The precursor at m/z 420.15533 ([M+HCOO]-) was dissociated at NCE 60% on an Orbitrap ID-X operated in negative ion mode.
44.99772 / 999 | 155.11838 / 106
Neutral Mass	375.1570
Candidate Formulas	C17H21F4N3O2 (+0.4 ppm), C12H27F2N5O2S2 (-0.8 ppm), C14H31ClFN3OS2 (-2.6 ppm), C14H28ClF2N3O2S (+3.3 ppm), C15H21N9OS (-4.9 ppm); 42 CHNOPSFCl formulas within 5 ppm
Formula	C17H21F4N3O2
Smiles	C(C)(=O)NCC1CCN(C(=O)NCc2ccc(F)cc2C(F)(F)F)CC1
